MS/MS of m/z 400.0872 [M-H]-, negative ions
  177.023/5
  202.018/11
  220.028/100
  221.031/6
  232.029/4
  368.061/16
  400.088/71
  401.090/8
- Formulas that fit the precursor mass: C20H17ClFN3O3 (+0.6 ppm), C14H21F2NO8S (-2.8 ppm), C19H20N3O3PS (-4.5 ppm), C12H24ClF3NO6P (-9.2 ppm); 183 CHNOPSFCl formulas within 10 ppm
- What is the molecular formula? C20H17ClFN3O3
- Determine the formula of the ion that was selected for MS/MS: C20H16ClFN3O3-
- Identify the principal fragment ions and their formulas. 368.061 C19H12ClFN3O2-; 220.028 C10H7ClN3O-; 202.018 C10H5ClN3-
- Name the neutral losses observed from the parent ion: CH4O (methanol) to 368.061
- Proposed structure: COC(=O)C(CNC(=O)c1c[nH]nc1-c1ccc(Cl)cc1)c1ccc(F)cc1
- Instrument: Bruker timsTOF Pro 2
- Collision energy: 20 eV
- Collision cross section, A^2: 198.0
